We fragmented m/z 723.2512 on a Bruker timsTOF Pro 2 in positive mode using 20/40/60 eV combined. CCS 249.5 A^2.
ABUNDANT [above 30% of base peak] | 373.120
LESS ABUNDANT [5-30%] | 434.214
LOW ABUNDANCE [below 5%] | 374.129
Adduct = [2M+Na]+
Formula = C17H20ClFN4O
Fragments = 373.120 C17H20ClFN4NaO+
